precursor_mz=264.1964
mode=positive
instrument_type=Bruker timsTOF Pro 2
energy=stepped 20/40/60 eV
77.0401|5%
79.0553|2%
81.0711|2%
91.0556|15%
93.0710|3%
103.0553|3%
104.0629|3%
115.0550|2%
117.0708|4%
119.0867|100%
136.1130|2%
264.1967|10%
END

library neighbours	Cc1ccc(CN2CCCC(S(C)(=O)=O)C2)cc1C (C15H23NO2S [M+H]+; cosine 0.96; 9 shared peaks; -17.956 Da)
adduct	[M+H]+
neutral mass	263.1885
formula	C16H25NO2
fragments	119.0867 C9H11+, 91.0556 C7H7+, 77.0401 C6H5+
smiles	Cc1cccc(C)c1CNC1(CCO)CCOCC1
name	2-(4-{[(2,6-dimethylphenyl)methyl]amino}oxan-4-yl)ethan-1-ol
